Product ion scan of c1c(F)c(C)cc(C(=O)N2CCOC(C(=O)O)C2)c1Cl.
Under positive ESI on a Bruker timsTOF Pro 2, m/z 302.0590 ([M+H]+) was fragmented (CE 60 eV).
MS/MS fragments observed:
<pre>
{83.029, 9%}
{107.030, 53%} [C7H4F+]
{108.037, 32%} [C7H5F+]
{116.990, 15%}
{123.000, 3%} [C7H4Cl+]
{143.006, 100%} [C7H5ClF+]
{171.002, 27%} [C8H5ClFO+]
</pre>
